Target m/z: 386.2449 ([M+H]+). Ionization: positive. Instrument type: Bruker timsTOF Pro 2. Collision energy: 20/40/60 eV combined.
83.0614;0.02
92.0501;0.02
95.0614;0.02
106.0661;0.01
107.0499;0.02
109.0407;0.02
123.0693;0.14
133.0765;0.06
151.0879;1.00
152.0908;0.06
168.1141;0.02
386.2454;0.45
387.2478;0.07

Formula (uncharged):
C22H31N3O3
Main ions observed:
151.0879 C8H11N2O+; 133.0765 C8H9N2+; 123.0693 C7H9NO+
Report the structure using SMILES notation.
CCOc1ccc(C2(CNC(=O)c3cn(C)nc3C(C)C)CCOCC2)cc1
